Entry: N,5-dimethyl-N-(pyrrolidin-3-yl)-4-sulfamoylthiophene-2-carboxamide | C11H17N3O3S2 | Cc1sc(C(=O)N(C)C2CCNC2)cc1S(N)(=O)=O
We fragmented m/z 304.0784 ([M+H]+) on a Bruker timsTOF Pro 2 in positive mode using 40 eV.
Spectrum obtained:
94.9956 25 C5H3S+
122.9908 5 C6H3OS+
138.9859 3
157.9499 3
158.9575 8 C5H3O2S2+
186.9528 56 C6H3O3S2+
203.9789 100 C6H6NO3S2+
